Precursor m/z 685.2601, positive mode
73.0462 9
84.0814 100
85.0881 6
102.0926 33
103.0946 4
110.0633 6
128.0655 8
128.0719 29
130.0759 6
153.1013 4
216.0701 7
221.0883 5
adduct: [2M+H]+
formula: C15H22N2O5S
fragments: 128.0719 C6H10NO2+; 102.0926 C5H12NO+; 84.0814 C5H10N+
smiles: CS(=O)(=O)c1ccc(OCCNC(=O)N2CCCC(O)C2)cc1
instrument: Bruker timsTOF Pro 2
collision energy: 60 eV
ccs: 239.1
